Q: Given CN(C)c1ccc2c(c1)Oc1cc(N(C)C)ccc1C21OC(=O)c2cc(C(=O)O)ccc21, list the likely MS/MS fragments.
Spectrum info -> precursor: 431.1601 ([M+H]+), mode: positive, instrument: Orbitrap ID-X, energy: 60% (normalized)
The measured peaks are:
m/z (Th)	INTENSITY	Ion
371.139	42	C23H19N2O3+
387.110	99	C23H17NO5+
387.170	45	C24H23N2O3+
388.118	40	C23H18NO5+
415.129	1000	C24H19N2O5+
416.137	38	C24H20N2O5+
431.160	729	C25H23N2O5+
